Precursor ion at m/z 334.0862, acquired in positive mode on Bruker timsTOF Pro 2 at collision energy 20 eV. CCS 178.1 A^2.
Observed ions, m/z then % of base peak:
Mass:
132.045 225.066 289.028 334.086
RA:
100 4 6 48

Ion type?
[M+H]+
Possible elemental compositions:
C15H15N3O4S (+1.8 ppm), C20H12FNO3 (-3.6 ppm), C11H19F3NO3PS (+4.2 ppm); 76 CHNOPSFCl formulas within 10 ppm
Elemental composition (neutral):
C15H15N3O4S
Major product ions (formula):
289.028 C13H9N2O4S+; 225.066 C13H9N2O2+; 132.045 C8H6NO+
What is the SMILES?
n1c(Cn2cc(S(=O)(=O)N(C)C)ccc2=O)oc2ccccc12
Name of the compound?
1-[(1,3-benzoxazol-2-yl)methyl]-N,N-dimethyl-6-oxo-1,6-dihydropyridine-3-sulfonamide
